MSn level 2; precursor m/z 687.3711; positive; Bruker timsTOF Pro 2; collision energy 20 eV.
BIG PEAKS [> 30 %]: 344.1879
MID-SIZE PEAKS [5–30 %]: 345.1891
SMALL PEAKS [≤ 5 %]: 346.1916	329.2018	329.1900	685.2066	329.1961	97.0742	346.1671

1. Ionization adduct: [2M+H]+
2. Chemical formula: C18H22FN5O
3. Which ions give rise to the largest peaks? 344.1879 C18H23FN5O+
4. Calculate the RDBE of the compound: 10
5. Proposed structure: CCN(Cc1ccc(C#N)cc1F)C(=O)NC(C)c1cnn(C)c1C
